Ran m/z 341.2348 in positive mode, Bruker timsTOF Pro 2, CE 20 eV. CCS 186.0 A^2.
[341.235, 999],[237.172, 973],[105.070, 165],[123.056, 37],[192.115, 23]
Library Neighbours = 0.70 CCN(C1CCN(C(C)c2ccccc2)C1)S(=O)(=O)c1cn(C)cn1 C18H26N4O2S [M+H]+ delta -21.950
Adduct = [M+H]+
Candidate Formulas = C19H33ClN2O (-1.8 ppm), C14H30F2N4O3 (-3.2 ppm), C20H28N4O (+3.6 ppm), C10H26F2N10O (+4.7 ppm), C15H28F4N4 (+7.4 ppm); 19 CHNOPSFCl formulas within 10 ppm
Formula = C20H28N4O
Groups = amide, tertiary amine, benzene ring, pyrrolidine, pyrazole
Smiles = c1ccc(C(C)N2CCC(N(CC)C(=O)c3cc(C)nn3C)C2)cc1
